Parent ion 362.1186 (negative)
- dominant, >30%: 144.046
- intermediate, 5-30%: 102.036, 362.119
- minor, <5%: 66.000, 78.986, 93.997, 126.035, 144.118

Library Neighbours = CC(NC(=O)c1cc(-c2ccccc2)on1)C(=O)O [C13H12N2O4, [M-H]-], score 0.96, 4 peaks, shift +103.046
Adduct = [M-H]-
Neutral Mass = 363.1253
Candidate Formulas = C13H24ClF2NO6 (-0.4 ppm), C17H21N3O4S (+1.7 ppm), C15H18FN7OS (-5.2 ppm), C17H21F4NOS (-5.8 ppm), C10H21F3N5O4P (-6.7 ppm); 93 CHNOPSFCl formulas within 10 ppm
Formula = C17H21N3O4S
Smiles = CS(=O)(=O)NCC1CCCCN1C(=O)c1cc(-c2ccccc2)on1
Instrument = Bruker timsTOF Pro 2
Collision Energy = 20/40/60 eV combined
Ccs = 186.1
